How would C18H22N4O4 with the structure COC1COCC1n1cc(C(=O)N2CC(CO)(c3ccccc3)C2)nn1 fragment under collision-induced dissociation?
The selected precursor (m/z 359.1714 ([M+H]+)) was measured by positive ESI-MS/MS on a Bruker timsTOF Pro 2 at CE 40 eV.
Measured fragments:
69.034 69 C4H5O+
91.055 999 C7H7+
115.054 145 C9H7+
117.070 607 C9H9+
128.062 125 C10H8+
129.070 738 C10H9+
144.081 177 C10H10N+
146.097 164 C10H12N+
154.050 84
158.097 196 C11H12N+
164.108 166 C10H14NO+
217.134 146
CCS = 188.6
